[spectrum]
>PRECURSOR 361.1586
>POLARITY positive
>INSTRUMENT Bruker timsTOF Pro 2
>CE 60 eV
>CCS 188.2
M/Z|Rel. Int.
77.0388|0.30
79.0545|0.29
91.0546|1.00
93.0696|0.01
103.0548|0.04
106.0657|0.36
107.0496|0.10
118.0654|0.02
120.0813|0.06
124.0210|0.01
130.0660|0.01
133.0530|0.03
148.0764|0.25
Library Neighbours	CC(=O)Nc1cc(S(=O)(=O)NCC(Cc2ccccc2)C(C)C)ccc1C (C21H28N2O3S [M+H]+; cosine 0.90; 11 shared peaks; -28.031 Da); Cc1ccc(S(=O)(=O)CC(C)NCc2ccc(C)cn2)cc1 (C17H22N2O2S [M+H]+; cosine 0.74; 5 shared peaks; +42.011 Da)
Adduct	[M+H]+
Candidate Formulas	C9H20ClF3N10 (+0.1 ppm), C15H27ClF2O5 (-0.5 ppm), C11H26ClFN6O2S (+0.8 ppm), C19H24N2O3S (+1.6 ppm), C11H25FN4O6S (+9.6 ppm); 87 CHNOPSFCl formulas within 10 ppm
Formula	C19H24N2O3S
Smiles	CC(=O)Nc1cc(S(=O)(=O)NC(C)CCc2ccccc2)ccc1C
Name	N-{2-methyl-5-[(4-phenylbutan-2-yl)sulfamoyl]phenyl}acetamide
